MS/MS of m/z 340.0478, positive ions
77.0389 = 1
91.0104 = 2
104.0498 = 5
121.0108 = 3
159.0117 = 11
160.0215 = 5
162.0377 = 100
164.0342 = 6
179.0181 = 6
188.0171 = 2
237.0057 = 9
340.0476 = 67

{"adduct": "[M+H]+", "neutral_mass": "339.0402", "candidate_formulas": "C13H8F3N5OS (+1.1 ppm), C11H10F4N3O3P (+2.8 ppm), C16H7F2N5S (+4.4 ppm), C10H15ClN3O6P (+5.4 ppm), C10H18ClF3NO2PS (-9.2 ppm); 103 CHNOPSFCl formulas within 10 ppm", "formula": "C13H8F3N5OS", "smiles": "O=C(Nc1nnc(C(F)(F)F)[nH]1)c1cnc(-c2ccccc2)s1", "instrument": "Bruker timsTOF Pro 2", "collision_energy": "20/40/60 eV combined", "ccs": "172.8"}
